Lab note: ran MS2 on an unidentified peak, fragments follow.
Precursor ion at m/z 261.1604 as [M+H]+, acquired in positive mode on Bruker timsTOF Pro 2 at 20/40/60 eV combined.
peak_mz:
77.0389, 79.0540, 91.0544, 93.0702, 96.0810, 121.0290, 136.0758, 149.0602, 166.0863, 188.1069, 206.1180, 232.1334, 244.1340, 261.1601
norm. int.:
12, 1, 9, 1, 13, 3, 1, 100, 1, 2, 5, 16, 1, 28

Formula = C15H20N2O2
Smiles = NC1CC12CC(NC(=O)c1cc3c(o1)CCCC3)C2
